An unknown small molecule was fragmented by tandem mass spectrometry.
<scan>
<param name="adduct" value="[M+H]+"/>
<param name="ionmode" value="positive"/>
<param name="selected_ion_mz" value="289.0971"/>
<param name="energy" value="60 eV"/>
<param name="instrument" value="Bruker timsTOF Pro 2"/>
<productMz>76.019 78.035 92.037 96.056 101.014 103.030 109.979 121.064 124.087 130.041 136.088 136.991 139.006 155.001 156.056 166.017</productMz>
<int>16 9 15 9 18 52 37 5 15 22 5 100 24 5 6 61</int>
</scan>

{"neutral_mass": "288.0890", "precursor_ion": "C13H14ClN6+", "formula": "C13H13ClN6", "rdbe": "10", "smiles": "c1(N2CCC(c3n[nH]c(C)n3)C2)ncc(C#N)cc1Cl"}
